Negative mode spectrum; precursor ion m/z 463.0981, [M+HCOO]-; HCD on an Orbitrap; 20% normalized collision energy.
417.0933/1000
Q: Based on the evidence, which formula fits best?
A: C19H23BrN4O2
Q: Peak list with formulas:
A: 417.0933 C19H22BrN4O2-
Q: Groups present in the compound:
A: amide; tertiary amine; benzene ring; indole; piperidine; pyrrolidine; aryl bromide
Q: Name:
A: 1-[1-(4-bromo-1H-indole-2-carbonyl)piperidin-4-yl]pyrrolidine-2-carboxamide
Q: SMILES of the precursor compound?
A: C1CN(C(=O)c2cc3c(Br)cccc3[nH]2)CCC1N1CCCC1C(N)=O
